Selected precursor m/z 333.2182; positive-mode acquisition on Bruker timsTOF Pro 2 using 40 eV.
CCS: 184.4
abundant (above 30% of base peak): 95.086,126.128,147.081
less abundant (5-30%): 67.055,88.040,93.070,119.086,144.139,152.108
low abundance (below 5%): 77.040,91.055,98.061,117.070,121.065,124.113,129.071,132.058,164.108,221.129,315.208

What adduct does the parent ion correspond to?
[M+H]+
Neutral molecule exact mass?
332.2100
Assign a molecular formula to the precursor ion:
C19H29N2O3+
For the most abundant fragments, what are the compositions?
152.108 C9H14NO+, 147.081 C10H11O+, 144.139 C8H18NO+, 126.128 C8H16N+, 119.086 C9H11+, 95.086 C7H11+, 93.070 C7H9+, 88.040 C3H6NO2+
Identify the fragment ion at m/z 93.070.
C7H9+
For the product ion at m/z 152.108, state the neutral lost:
C10H15NO2
Characteristic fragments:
91.055 = benzyl/tropylium
Which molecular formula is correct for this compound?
C19H28N2O3
How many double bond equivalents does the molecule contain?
7
Detected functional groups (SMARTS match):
alcohol; urea; benzene ring
Annotation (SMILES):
Cc1cccc2c1OCC(NC(=O)N(C)CC1CCCCC1O)C2
